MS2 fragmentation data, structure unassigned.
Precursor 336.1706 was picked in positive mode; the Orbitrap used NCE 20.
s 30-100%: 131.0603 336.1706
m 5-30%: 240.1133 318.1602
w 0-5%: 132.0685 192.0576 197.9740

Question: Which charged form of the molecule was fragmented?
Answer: [M+H]+
Question: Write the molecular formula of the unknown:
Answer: C20H21N3O2
Question: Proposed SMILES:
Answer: O=C(Nc1cccc(OCc2cn3ccccc3n2)c1)C1CCCC1
